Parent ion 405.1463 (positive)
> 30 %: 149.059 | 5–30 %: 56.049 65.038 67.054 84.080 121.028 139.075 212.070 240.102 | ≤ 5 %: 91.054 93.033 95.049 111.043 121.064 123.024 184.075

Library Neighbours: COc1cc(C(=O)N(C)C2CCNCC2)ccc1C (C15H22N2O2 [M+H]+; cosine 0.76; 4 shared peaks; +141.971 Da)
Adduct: [M+H]+
Formula: C20H24N2O5S
Fragments: 149.059 C9H9O2+; 84.080 C5H10N+; 56.049 C3H6N+
Groups: amide, sulfonamide, benzene ring
Smiles: CCOc1cccc(C(=O)Nc2ccc(S(=O)(=O)NCC3CCCO3)cc2)c1
Instrument: Orbitrap ID-X
Collision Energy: NCE 60%
